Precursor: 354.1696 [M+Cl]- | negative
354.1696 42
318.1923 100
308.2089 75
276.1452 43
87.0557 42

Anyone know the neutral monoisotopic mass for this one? 319.2008
Candidate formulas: C16H33NOS2 (-0.5 ppm), C11H26ClN9 (+0.7 ppm), C16H25N5O2 (-2.0 ppm), C11H25F4N5O (+2.1 ppm), C15H29NO6 (+2.2 ppm)
Give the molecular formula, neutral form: C16H25N5O2
Molecular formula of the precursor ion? C16H25ClN5O2-
Give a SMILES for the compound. CC(C)n1c(NC2CCCCC2)nc2c1c(=O)n(C)c(=O)n2C
Instrument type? Orbitrap ID-X
CE: merged NCE 15/20/60
